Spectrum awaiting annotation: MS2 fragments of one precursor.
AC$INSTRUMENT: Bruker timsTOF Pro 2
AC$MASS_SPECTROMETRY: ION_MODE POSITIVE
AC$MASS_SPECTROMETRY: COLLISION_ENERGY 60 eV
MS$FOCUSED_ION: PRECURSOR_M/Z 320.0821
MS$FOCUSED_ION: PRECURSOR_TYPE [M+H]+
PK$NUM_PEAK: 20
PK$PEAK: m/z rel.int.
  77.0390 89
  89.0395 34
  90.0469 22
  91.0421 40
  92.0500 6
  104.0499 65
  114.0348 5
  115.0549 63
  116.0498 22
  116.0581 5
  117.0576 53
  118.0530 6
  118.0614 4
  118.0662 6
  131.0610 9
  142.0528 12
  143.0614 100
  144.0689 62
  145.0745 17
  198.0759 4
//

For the [M+H]+ case the neutral comes to 320.0821 - 1.0073 = 319.0748 Da.
formula_candidates=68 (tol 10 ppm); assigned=C13H13N5O3S; error=+2.9 ppm; rdbe=10
What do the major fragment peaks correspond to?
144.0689 C9H8N2+, loss of C4H6N3O3S
143.0614 C9H7N2+, loss of C4H7N3O3S
77.0390 C6H5+, loss of C7H9N5O3S; phenyl
Fragment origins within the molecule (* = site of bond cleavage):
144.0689 *c1cnn(-c2ccccc2)c1
143.0614 *c1cnn(-c2ccccc2)c1
77.0390 *c1ccccc1
Structure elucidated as CCc1nc(NS(=O)(=O)c2cnn(-c3ccccc3)c2)no1; its formula is C13H13N5O3S.
